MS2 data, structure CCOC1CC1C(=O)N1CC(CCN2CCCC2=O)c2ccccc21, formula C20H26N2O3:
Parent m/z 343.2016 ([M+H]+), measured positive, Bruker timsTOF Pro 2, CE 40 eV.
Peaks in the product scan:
146.097   100% C10H12N+
231.150   75% C14H19N2O+
98.060   26% C5H8NO+
138.092   15% C8H12NO+
118.065   14% C8H8N+
85.065   12% C5H9O+
184.112   9% C13H14N+
131.073   8% C9H9N+
212.108   6% C14H14NO+
144.081   6% C10H10N+
106.065   4% C7H8N+
184.076   4% C12H10NO+
